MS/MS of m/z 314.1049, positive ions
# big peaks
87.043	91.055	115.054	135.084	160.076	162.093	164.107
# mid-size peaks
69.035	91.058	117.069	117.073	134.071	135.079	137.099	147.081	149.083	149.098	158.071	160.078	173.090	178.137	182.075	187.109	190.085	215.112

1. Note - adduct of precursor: [M+H]+
2. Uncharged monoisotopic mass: 313.0984
3. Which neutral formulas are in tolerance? C14H19NO5S (-2.5 ppm), C11H21Cl2N3O3 (+5.2 ppm), C7H16F5N5OS (-6.2 ppm); 43 CHNOPSFCl formulas within 10 ppm
4. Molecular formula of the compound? C14H19NO5S
5. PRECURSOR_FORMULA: C14H20NO5S+
6. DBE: 6
7. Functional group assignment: carboxylic acid; methoxy; sulfonamide; benzene ring
8. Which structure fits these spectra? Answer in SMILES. COc1ccc2c(c1)CN(S(=O)(=O)CCCC(=O)O)CC2
9. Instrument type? Bruker timsTOF Pro 2
10. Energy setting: 40 eV
11. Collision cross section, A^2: 167.8
